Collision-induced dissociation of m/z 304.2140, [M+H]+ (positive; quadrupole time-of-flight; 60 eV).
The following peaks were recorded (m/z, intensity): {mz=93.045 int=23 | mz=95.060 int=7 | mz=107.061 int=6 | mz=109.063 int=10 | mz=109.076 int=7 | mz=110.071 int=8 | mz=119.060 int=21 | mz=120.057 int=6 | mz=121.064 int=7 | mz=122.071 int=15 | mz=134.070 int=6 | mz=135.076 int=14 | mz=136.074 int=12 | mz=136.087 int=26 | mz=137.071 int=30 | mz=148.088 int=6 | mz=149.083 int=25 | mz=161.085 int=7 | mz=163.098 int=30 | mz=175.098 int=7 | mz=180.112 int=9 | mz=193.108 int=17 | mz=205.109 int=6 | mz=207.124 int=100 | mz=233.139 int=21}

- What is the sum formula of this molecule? C16H25N5O
- Structure, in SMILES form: C1CN(CC2CC2)CCN1c1cc(N2CCOCC2)ncn1
